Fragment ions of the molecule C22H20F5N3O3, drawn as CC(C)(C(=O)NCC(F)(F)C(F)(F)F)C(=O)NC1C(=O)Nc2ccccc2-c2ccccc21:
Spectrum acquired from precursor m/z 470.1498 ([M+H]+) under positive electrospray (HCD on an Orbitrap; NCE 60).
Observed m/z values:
180.0807 100 C13H10N+
190.0649 19 C6H9F5N+
207.0918 6 C14H11N2+
218.0600 5 C15H8NO+
199.0154 2
